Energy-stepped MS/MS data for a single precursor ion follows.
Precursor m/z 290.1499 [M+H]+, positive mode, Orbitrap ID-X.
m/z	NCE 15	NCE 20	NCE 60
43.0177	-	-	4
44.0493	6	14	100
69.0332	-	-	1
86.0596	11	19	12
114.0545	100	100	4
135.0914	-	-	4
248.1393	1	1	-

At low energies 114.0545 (C5H8NO2+) dominates the spectrum; 44.0493 (C2H6N+) does so at high energies.
{"fragments": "114.0545 C5H8NO2+; 86.0596 C4H8NO+; 44.0493 C2H6N+", "formula": "C15H19N3O3", "smiles": "c12ccccc1N(C(=O)CN(C)C(C)=O)C(C)CC(=O)N2"}
